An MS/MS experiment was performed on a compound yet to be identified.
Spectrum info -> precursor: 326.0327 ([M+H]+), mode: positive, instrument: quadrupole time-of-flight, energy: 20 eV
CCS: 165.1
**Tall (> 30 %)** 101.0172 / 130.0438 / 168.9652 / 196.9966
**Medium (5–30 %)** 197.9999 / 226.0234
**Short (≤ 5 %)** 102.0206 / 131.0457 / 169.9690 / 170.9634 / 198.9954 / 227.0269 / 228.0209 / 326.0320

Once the [M+H]+ adduct is accounted for, M = 326.0327 - 1.0073 = 325.0254 Da.
The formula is C13H16BrN3S (+1.8 ppm, RDBE 7).
Explaining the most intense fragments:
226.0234 C10H13BrN+, loss of C3H4N2S
196.9966 C9H10Br+, loss of C4H7N3S
168.9652 C7H6Br+, loss of C6H11N3S
130.0438 C4H8N3S+, loss of C9H9Br
101.0172 C3H5N2S+, loss of C10H12BrN
For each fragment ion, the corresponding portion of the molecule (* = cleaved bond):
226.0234 *CNC(CC)c1ccccc1Br
196.9966 *C(CC)c1ccccc1Br
168.9652 *C(*)c1ccccc1Br
130.0438 *NCc1nnc(C)s1
ID: CCC(NCc1nnc(C)s1)c1ccccc1Br  FORMULA: C13H16BrN3S
WARNING: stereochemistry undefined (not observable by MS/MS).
